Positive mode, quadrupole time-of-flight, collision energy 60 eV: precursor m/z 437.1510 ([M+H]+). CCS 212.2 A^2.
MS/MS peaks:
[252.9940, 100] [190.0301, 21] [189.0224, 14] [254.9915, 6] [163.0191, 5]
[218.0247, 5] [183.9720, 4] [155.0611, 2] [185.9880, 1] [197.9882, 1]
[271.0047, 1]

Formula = C21H26Cl2N4O2
Name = 2-{1-[1-(3,4-dichlorophenyl)-5-methyl-1H-pyrazole-3-carbonyl]piperidin-4-yl}oxan-3-amine
Smiles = Cc1cc(C(=O)N2CCC(C3OCCCC3N)CC2)nn1-c1ccc(Cl)c(Cl)c1
